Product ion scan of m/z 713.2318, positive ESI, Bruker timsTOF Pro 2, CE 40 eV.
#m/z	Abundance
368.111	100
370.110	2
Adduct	[2M+Na]+
Neutral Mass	345.1210
Formula	C16H21F2NO3S
